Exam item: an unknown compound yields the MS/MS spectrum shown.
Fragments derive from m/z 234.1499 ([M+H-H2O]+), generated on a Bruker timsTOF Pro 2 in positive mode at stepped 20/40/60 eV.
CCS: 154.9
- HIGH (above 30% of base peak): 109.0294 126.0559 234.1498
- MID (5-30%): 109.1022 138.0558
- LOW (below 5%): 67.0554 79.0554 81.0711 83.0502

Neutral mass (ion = [M+H-H2O]+): 234.1499 + 17.0033 = 251.1532 Da.
Neutral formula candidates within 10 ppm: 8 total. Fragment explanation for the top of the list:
C14H21NO3 +4.2 ppm, 100%
C9H22ClN5O +7.6 ppm, 40%
C8H22N5O2P +8.3 ppm, 24%
C9H22ClN5O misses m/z 83.0502; C14H21NO3 gets it as C5H7O+.
C14H21NO3 is favoured by the fragmentation data (+4.2 ppm; RDBE 5).
Identify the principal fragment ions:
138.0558 C7H8NO2+, loss of C7H12
126.0559 C6H8NO2+, loss of C8H12
109.1022 C8H13+, loss of C6H7NO2
109.0294 C6H5O2+, loss of C8H15N
Substructures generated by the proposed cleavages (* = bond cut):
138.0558 *CNC(=O)c1ccc(C)o1
126.0559 *NC(=O)c1ccc(C)o1
109.1022 *CC1(*)CCCCCC1
109.0294 *C(=O)c1ccc(C)o1
Structure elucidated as Cc1ccc(C(=O)NCC2(O)CCCCCC2)o1; its formula is C14H21NO3.
Other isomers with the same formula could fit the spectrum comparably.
